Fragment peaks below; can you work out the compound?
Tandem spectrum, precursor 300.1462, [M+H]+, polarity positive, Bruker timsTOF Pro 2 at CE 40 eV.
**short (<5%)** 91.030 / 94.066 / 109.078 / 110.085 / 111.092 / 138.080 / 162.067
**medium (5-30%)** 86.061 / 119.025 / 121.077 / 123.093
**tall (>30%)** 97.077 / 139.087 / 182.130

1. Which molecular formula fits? C15H17N5O2
2. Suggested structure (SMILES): Cc1n[nH]c(C)c1C1COCCN1C(=O)c1ccc(C#N)[nH]1
